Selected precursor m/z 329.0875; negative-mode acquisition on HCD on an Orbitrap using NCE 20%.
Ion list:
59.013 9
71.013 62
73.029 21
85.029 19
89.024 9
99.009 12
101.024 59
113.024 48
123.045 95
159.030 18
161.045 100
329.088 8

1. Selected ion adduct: [M-H]-
2. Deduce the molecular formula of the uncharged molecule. C14H18O9
3. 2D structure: O=C(O)Cc1cc(O)ccc1OC1OC(CO)C(O)C(O)C1O
4. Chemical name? Phaseoloidin
5. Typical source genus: Entada
